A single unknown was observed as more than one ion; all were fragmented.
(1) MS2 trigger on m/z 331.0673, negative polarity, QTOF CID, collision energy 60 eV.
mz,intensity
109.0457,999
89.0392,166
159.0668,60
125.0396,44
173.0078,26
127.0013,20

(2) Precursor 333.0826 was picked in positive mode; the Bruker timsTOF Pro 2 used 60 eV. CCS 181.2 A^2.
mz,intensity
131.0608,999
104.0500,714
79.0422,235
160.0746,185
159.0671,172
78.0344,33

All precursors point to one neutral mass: 332.0746 from 331.0673 as [M-H]-; 332.0753 from 333.0826 as [M+H]+.
Q: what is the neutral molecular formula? C15H13FN4O2S
Fragmentation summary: from the [M-H]- precursor, 159.0668 C8H7N4-; 109.0457 C7H6F-; 89.0392 C7H5-
What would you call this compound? 5-fluoro-2-methyl-N-[3-(pyridin-3-yl)-1H-pyrazol-5-yl]benzene-1-sulfonamide
Inferred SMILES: c1(F)ccc(C)c(S(=O)(=O)Nc2cc(-c3cccnc3)n[nH]2)c1
